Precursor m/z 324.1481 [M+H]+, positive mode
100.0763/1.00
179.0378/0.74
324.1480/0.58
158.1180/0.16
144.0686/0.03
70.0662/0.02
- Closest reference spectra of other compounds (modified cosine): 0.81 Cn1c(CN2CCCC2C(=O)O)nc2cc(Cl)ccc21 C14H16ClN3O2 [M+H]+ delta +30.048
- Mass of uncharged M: 323.1401
- What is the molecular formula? C16H22ClN3O2
- Substructure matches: methoxy, tertiary amine, benzene ring, morpholine, imidazole, aryl chloride
- Predicted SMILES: COCCC1COCCN1Cc1nc2ccc(Cl)cc2n1C
- Which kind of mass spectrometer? Bruker timsTOF Pro 2
- Collision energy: stepped 20/40/60 eV
- Collision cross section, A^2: 172.5
